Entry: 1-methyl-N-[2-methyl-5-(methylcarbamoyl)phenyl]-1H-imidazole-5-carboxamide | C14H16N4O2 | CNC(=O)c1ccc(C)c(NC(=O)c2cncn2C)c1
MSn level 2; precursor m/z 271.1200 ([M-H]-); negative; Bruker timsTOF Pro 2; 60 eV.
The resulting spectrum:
30-100%: m/z 81.046	132.046	67.030
5-30%: m/z 141.047	142.066	131.039	181.064	180.057	209.062
0-5%: m/z 194.072
CCS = 167.4
